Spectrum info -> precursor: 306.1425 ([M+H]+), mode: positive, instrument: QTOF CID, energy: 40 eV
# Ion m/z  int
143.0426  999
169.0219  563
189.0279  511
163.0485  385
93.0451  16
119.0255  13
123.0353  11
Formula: C13H18F3N3O2
Smiles: CC(C)(C)C(CO)NC(=O)Nc1ccc(C(F)(F)F)nc1
